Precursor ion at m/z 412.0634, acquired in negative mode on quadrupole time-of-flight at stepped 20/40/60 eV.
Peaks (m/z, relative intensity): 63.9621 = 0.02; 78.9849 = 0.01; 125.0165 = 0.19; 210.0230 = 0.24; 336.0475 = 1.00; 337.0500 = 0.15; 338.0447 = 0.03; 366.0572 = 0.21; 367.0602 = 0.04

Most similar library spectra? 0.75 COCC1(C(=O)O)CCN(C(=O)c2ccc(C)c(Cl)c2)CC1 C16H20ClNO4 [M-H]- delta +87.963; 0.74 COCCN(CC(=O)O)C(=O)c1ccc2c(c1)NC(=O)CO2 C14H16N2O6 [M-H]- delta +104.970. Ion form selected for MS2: [M+HCOO]-. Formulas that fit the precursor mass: C17H18ClNO4S (+1.9 ppm), C21H12F3NS (+2.6 ppm), C17H11FN5O2P (+4.8 ppm), C18H16F3NS2 (-6.6 ppm), C12H10FN7O6 (-6.7 ppm); 138 CHNOPSFCl formulas within 10 ppm. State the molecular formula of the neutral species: C17H18ClNO4S. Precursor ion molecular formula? C18H19ClNO6S-. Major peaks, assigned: 366.0572 C17H17ClNO4S-, 336.0475 C16H15ClNO3S-, 210.0230 C9H8NO3S-, 125.0165 C7H6Cl-. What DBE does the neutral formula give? 9. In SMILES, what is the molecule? O=C(Cc1ccccc1Cl)NCc1ccc(S(=O)(=O)CCO)cc1. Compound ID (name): 2-(2-chlorophenyl)-N-{[4-(2-hydroxyethanesulfonyl)phenyl]methyl}acetamide.
